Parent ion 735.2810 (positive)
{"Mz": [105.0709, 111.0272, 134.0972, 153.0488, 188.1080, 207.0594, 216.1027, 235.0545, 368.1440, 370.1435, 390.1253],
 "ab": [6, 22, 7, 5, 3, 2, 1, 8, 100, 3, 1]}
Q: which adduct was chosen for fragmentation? [2M+H]+. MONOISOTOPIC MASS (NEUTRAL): 367.1354. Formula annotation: C20H21N3O2S. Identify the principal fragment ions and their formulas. 153.0488 C7H9N2S+; 134.0972 C9H12N+; 111.0272 C6H7S+; 105.0709 C8H9+. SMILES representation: c1ccccc1CCN1CC(c2nc(Cc3ccc(C)s3)no2)CC1=O. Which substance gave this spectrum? 4-{3-[(5-methylthiophen-2-yl)methyl]-1,2,4-oxadiazol-5-yl}-1-(2-phenylethyl)pyrrolidin-2-one. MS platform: Bruker timsTOF Pro 2. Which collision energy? 20/40/60 eV combined. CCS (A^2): 257.2.
